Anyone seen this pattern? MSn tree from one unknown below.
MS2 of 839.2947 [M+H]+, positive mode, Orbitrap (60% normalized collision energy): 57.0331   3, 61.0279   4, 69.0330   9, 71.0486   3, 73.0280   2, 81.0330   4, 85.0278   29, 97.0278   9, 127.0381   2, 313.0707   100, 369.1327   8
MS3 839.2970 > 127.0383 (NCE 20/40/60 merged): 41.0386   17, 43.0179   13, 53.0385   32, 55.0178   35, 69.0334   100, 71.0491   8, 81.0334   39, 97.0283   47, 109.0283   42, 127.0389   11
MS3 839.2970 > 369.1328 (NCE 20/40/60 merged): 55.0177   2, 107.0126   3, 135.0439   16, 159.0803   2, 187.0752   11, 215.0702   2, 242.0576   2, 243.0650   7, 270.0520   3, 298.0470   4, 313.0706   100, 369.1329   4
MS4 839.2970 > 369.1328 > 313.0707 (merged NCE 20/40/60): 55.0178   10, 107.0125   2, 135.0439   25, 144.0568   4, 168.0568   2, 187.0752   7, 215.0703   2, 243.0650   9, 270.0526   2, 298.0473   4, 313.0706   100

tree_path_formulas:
C39H51O20+ -(C33H44O17)-> C6H7O3+
C39H51O20+ -(C18H30O14)-> C21H21O6+ -(C4H8)-> C17H13O6+
1. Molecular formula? C39H50O20
2. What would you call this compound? Epimedin A1
3. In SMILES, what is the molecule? COc1ccc(-c2oc3c(CC=C(C)C)c(OC4OC(CO)C(O)C(O)C4O)cc(O)c3c(=O)c2OC2OC(C)C(O)C(OC3OC(CO)C(O)C(O)C3O)C2O)cc1
4. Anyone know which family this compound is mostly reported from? Berberidaceae
